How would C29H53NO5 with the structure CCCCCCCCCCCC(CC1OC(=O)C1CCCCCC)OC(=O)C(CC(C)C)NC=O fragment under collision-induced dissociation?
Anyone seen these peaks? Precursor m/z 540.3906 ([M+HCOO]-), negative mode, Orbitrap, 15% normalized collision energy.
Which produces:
44.9977 12; 140.0714 39; 158.0821 100; 266.1768 8; 450.3970 7; 494.3858 14
